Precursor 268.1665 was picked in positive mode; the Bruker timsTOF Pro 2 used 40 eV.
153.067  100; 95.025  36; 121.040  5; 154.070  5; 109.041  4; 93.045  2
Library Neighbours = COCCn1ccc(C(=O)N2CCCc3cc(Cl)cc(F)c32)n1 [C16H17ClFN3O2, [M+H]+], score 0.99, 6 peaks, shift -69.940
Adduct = [M+H]+
Formula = C13H21N3O3
Fragments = 153.067 C7H9N2O2+; 121.040 C6H5N2O+; 109.041 C5H5N2O+; 95.025 C4H3N2O+
Smiles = COCCn1ccc(C(=O)N2CCOCC(C)C2)n1
